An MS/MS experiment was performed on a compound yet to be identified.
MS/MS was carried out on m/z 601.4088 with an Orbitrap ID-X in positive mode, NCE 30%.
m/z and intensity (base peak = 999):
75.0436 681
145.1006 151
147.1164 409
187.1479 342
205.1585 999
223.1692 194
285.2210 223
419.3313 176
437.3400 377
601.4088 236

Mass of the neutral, [M+H-H2O]+ basis: 601.4088 + 17.0033 = 618.4121 Da
Even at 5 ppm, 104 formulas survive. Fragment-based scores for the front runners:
C37H59FO4S +0.5 ppm, 100%
C29H55FN6O7 +0.7 ppm, 100%
C36H58O8 -1.7 ppm, 100%
Result: C36H58O8 (-1.7 ppm, RDBE 8). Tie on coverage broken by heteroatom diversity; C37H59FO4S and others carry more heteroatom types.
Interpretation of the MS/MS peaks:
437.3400 C30H45O2+, loss of C6H12O5
419.3313 C30H43O+, loss of C6H14O6
285.2210 C20H29O+, loss of C16H28O6
223.1692 C14H23O2+, loss of C22H34O5
205.1585 C14H21O+, loss of C22H36O6
187.1479 C14H19+, loss of C22H38O7
147.1164 C11H15+, loss of C25H42O7
145.1006 C11H13+, loss of C25H44O7
75.0436 C3H7O2+, loss of C33H50O5
These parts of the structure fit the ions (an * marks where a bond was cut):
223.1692 *C1(C)CC(O)C23CCC(C)(C)CC2C1(*)OC3
75.0436 *OC(C)C(*)O
Classification: Prenol lipids
What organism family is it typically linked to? Apiaceae
Hence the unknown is CC1OC(OC2CCC3(C)C(CCC4(C)C3C=CC35OCC6(CCC(C)(C)CC63)C(O)CC45C)C2(C)CO)C(O)C(O)C1O, corresponding to C36H58O8.
